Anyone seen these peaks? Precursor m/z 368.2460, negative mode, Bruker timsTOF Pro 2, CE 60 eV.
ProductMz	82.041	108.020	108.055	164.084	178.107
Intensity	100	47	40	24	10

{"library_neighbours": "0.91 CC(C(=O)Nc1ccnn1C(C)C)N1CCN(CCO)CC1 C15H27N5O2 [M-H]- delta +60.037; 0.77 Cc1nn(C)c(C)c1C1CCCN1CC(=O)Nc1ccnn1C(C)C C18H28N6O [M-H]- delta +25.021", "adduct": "[M-H]-", "neutral_mass": "369.2529", "candidate_formulas": "C21H31N5O (+1.1 ppm), C15H33F2N5O3 (-5.1 ppm), C16H37FN3O3P (-6.4 ppm), C13H32FN7O4 (+8.9 ppm); 19 CHNOPSFCl formulas within 10 ppm", "formula": "C21H31N5O", "smiles": "Cc1cccc(CN2CCN(C(C)C(=O)Nc3ccnn3C(C)C)CC2)c1"}
